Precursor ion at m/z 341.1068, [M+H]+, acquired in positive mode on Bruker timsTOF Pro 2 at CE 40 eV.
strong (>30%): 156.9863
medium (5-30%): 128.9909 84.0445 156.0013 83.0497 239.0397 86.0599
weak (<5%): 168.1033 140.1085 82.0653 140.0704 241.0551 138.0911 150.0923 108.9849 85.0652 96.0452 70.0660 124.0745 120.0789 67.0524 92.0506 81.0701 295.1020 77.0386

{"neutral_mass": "340.0990", "formula": "C16H18ClFN2O3", "smiles": "O=C(NC1CCN(C2CCOCC2)C1=O)c1cc(F)cc(Cl)c1"}
